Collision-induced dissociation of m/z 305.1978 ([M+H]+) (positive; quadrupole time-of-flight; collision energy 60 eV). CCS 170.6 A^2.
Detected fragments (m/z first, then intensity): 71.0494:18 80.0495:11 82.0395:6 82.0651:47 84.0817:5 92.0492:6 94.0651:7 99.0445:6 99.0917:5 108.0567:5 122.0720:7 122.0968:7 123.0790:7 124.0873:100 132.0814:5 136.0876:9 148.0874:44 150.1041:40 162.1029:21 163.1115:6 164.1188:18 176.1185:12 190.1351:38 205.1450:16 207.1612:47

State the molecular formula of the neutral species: C16H24N4O2
Record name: rac-1-[(1R,2R)-2-methoxycyclopropanecarbonyl]-4-{5H,6H,7H,8H-[1,2,4]triazolo[4,3-a]pyridin-3-yl}piperidine
Structure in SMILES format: COC1CC1C(=O)N1CCC(c2nnc3n2CCCC3)CC1
